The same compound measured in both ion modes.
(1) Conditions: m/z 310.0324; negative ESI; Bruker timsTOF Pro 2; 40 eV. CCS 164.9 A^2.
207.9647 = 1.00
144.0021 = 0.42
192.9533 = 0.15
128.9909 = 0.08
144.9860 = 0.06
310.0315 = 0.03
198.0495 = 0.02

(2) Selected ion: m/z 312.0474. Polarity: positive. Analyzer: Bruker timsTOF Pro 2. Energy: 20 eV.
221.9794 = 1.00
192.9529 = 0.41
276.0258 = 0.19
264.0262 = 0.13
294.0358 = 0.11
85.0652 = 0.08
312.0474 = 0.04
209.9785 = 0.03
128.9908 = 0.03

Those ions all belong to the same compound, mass 311.0397 from 310.0324 as [M-H]-, 311.0401 from 312.0474 as [M+H]+.
FORMULA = C11H15ClFNO4S
FRAGMENTS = from the [M-H]- precursor, 207.9647 C6H4ClFNO2S-; 192.9533 C6H3ClFO2S-; 128.9909 C6H3ClF-
SMILES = c1c(F)cc(S(=O)(=O)NCC(C)(CO)CO)cc1Cl
